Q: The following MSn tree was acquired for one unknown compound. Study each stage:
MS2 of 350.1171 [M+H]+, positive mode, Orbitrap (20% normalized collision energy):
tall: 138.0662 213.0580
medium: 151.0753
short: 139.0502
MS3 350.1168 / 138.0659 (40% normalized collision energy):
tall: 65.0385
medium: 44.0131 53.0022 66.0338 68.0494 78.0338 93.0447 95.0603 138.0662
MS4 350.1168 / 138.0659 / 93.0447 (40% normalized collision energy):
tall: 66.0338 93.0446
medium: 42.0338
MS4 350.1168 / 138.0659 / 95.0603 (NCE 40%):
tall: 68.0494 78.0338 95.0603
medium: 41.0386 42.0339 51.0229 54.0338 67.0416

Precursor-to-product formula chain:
C16H20N3O4S+, minus C10H12O3S gives C6H8N3O+, minus CH3NO gives C5H5N2+
C16H20N3O4S+, minus C10H12O3S gives C6H8N3O+, minus CHNO gives C5H7N2+
FORMULA: C16H19N3O4S
SMILES: c1c(C(C)NC(=O)c2ccc(C)nn2)ccc(S(C)(=O)=O)c1OC
